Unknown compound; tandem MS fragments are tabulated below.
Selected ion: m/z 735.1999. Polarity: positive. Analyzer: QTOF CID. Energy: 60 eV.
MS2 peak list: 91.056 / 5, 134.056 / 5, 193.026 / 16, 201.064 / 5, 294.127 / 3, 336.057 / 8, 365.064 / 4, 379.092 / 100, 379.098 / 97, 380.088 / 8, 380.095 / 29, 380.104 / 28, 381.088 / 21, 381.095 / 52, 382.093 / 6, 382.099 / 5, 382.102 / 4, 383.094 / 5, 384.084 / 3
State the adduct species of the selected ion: [2M+Na]+. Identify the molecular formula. C18H17ClN4O2. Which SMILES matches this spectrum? COc1cc(Cl)c(C)cc1NC(=O)c1cn(Cc2ccccc2)nn1.
